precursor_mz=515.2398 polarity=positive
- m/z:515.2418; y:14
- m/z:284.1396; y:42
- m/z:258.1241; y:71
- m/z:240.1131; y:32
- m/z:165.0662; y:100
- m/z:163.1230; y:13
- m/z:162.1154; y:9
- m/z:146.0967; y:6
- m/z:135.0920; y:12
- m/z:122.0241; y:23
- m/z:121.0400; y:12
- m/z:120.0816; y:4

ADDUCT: [2M+H]+
FORMULA: C14H15N3O2
FRAGMENTS: 258.1241 C14H16N3O2+, 240.1131 C14H14N3O+, 165.0662 C8H9N2O2+, 122.0241 C6H4NO2+, 121.0400 C6H5N2O+
RDBE: 9
SMILES: CC1c2cccn2CCN1C(=O)c1cccnc1O
INSTRUMENT: Bruker timsTOF Pro 2
COLLISION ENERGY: 20/40/60 eV combined
CCS: 222.4
